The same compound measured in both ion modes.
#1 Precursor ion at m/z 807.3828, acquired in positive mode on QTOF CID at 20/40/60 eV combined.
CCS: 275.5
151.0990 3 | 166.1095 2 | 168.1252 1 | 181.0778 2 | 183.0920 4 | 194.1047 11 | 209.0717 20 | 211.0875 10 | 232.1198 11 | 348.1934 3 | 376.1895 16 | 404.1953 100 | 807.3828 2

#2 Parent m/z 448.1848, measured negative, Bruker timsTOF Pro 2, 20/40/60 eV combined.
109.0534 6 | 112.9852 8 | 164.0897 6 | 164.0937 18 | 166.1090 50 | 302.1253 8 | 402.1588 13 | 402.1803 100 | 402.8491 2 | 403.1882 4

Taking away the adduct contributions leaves 403.1878 from 807.3828 as [2M+H]+; 403.1866 from 448.1848 as [M+HCOO]-.
Predicted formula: C20H21N9O. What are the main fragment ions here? from the [M+HCOO]- precursor, 403.1882 C20H21N9O-, 402.1803 C20H20N9O-, 166.1090 C7H12N5-, 164.0937 C7H10N5-, 109.0534 C4H5N4-. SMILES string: C1CC(c2nnc(N)[nH]2)CCN1C(=O)c1nnn(-c2cccc3cccnc23)c1C.
